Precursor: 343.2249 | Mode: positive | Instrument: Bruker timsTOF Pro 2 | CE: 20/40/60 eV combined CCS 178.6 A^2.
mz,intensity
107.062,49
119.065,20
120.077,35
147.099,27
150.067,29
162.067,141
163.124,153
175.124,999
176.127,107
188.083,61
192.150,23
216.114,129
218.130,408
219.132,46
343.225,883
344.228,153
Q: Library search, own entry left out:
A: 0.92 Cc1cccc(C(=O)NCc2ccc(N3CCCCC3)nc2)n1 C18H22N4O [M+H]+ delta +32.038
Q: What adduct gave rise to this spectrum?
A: [M+H]+
Q: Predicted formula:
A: C18H26N6O
Q: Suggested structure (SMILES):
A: c1nc(N2CCCCC2)ccc1CNC(=O)NCCc1cnn(C)c1
Q: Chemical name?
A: 3-[2-(1-methyl-1H-pyrazol-4-yl)ethyl]-1-{[6-(piperidin-1-yl)pyridin-3-yl]methyl}urea
